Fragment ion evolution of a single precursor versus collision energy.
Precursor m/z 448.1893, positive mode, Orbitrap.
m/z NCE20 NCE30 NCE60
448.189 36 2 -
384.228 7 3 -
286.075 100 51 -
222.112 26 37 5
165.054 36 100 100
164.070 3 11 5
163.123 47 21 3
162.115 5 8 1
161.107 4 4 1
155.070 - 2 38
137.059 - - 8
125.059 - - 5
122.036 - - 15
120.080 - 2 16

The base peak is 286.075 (C12H16NO5S+) when the collision energy is low and 165.054 (C9H9O3+) when it is high.
Question: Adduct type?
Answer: [M+H]+
Question: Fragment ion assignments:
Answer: 286.075 C12H16NO5S+, 222.112 C12H16NO3+, 165.054 C9H9O3+, 164.070 C9H10NO2+, 163.123 C10H15N2+, 120.080 C8H10N+
Question: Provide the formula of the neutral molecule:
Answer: C22H29N3O5S
Question: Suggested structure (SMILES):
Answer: C(CNC(=O)c1cc(OC)cc(OC)c1)CS(=O)(=O)N1CCN(c2ccccc2)CC1
